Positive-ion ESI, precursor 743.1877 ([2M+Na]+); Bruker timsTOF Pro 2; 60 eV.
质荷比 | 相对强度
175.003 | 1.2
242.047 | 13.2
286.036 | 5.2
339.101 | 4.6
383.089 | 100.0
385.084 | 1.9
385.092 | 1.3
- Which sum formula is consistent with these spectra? C17H17ClN4O3
- PRECURSOR_FORMULA: C34H34Cl2N8NaO6+
